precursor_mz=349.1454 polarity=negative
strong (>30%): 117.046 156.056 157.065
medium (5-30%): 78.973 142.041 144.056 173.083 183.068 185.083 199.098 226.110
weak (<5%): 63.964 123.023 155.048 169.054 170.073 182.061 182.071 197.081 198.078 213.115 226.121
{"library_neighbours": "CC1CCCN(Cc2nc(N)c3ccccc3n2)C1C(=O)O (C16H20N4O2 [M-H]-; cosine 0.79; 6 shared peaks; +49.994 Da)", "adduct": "[M-H]-", "neutral_mass": "350.1525", "formula": "C15H22N6O2S", "fragments": "226.110 C12H12N5-, 183.068 C10H7N4-, 173.083 C9H9N4-, 123.023 C2H7N2O2S-, 78.973 HNO2S-", "smiles": "CN(C)S(=O)(=O)N1CCN(Cc2nc(N)c3ccccc3n2)CC1", "instrument": "Bruker timsTOF Pro 2", "collision_energy": "60 eV", "ccs": "175.3"}
